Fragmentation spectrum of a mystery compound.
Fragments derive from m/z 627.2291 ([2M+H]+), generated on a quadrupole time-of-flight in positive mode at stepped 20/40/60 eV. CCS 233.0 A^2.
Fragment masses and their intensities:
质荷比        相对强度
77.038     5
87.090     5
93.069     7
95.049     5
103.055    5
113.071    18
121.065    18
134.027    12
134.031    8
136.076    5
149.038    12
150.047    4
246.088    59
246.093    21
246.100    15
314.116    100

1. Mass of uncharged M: 313.1096
2. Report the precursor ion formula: C26H39N6O8S2+
3. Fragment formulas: 314.116 C13H20N3O4S+; 121.065 C8H9O+; 113.071 C5H9N2O+
4. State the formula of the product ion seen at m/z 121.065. C8H9O+
5. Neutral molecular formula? C13H19N3O4S
6. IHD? 6
7. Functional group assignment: lactam; sulfonamide; piperazine; pyrrolidine; furan
8. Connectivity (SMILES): CC1C(=O)NCCN1S(=O)(=O)N1CCCC1c1ccco1
